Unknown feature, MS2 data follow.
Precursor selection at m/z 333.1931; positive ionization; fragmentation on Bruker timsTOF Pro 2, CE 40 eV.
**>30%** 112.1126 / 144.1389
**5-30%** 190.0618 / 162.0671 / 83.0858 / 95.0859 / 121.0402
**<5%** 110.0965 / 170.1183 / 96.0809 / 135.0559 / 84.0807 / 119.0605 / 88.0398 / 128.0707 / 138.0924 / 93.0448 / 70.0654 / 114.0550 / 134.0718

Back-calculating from [M+H]+, 333.1931 - 1.0073 yields a neutral mass of 332.1858 Da.
For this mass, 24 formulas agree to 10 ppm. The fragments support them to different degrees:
C17H24N4O3 +3.0 ppm, 92%
C11H25N8O2P +6.1 ppm, 79%
C10H21FN10O2 +7.6 ppm, 80%
C12H22F2N8O -7.9 ppm, 77%
Most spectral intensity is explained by C17H24N4O3; it sits at +3.0 ppm with RDBE 8.
Identify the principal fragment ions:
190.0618 C9H8N3O2+, loss of C8H17NO
170.1183 C9H16NO2+, loss of C8H9N3O
162.0671 C8H8N3O+, loss of C9H17NO2
144.1389 C8H18NO+, loss of C9H7N3O2
112.1126 C7H14N+, loss of C10H11N3O3
110.0965 C7H12N+, loss of C10H13N3O3
96.0809 C6H10N+, loss of C11H15N3O3
95.0859 C7H11+, loss of C10H14N4O3
83.0858 C6H11+, loss of C11H14N4O3
Correct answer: COCC1(C)CCN(C(=O)Nc2cn(C)nc2-c2ccco2)CC1 with formula C17H24N4O3
